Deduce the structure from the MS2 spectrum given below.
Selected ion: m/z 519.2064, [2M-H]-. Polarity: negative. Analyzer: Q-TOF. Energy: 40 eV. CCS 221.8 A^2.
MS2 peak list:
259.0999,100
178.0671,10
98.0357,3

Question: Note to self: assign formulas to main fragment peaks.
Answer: 259.0999 C13H12FN4O-, 178.0671 C10H9FNO-
Question: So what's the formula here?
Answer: C13H13FN4O
Question: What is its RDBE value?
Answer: 9
Question: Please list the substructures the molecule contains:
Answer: amide; benzene ring; aryl fluoride
Question: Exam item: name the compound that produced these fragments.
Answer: (1R,2R)-2-(4-fluorophenyl)-N-[(4H-1,2,4-triazol-3-yl)methyl]cyclopropane-1-carboxamide
Question: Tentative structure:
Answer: O=C(NCc1ncn[nH]1)C1CC1c1ccc(F)cc1
